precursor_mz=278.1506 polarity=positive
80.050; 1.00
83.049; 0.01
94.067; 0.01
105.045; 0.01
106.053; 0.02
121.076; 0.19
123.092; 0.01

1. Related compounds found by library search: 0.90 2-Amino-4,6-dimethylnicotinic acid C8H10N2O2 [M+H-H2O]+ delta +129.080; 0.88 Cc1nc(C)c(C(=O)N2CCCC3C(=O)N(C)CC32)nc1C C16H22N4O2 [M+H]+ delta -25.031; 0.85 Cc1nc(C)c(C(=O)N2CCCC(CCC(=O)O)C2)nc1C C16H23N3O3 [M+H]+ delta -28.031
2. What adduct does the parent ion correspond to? [M+H]+
3. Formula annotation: C14H19N3O3
4. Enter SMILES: Cc1nc(C)c(C(=O)N2CC(C)C(C(=O)O)C2)nc1C
5. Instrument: Bruker timsTOF Pro 2
6. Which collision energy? 60 eV
